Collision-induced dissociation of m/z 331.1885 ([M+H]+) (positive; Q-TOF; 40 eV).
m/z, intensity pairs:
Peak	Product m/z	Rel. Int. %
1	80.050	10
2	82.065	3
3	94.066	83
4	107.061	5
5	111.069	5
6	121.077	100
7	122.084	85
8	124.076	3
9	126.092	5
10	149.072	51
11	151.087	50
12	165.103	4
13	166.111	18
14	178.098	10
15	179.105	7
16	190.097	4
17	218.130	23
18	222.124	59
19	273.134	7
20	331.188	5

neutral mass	330.1804
candidate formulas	C16H22N6O2 (+2.4 ppm), C12H27FN2O7 (+3.0 ppm), C15H29F3O2S (-8.5 ppm), C17H27FO5 (-9.2 ppm); 38 CHNOPSFCl formulas within 10 ppm
formula	C16H22N6O2
fragments	222.124 C11H16N3O2+; 218.130 C12H16N3O+; 178.098 C9H12N3O+; 151.087 C8H11N2O+; 149.072 C8H9N2O+; 122.084 C7H10N2+; 121.077 C7H9N2+; 80.050 C5H6N+
smiles	n1nn(C)cc1C1CN(C(=O)c2ccnc(N(C)C)c2)CC1OC
